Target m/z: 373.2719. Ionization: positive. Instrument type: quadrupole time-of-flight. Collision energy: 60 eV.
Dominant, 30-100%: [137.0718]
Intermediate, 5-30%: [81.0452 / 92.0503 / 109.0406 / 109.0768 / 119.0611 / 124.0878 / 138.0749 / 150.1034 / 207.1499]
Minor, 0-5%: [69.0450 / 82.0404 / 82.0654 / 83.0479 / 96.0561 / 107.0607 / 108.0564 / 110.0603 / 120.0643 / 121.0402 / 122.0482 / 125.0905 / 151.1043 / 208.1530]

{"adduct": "[M+H]+", "formula": "C20H32N6O", "smiles": "CC(C)CCn1ncc(C(=O)NC(C)c2nnc3n2CCCC3)c1C(C)C"}
